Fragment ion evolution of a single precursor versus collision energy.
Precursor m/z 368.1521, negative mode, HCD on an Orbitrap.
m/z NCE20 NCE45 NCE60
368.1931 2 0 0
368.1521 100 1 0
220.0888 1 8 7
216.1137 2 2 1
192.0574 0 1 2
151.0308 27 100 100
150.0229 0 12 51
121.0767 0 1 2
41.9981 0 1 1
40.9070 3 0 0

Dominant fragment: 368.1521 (C19H19FN5O2-) at low energy, 151.0308 (C7H4FN2O-) at high energy.
Precursor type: [M-H]-
Assigned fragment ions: 151.0308 C7H4FN2O-
Give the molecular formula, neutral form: C19H20FN5O2
Resolved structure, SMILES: O=C(c1n[nH]c2c1CCCC2)N1CCC(Nc2nc3c(F)cccc3o2)C1
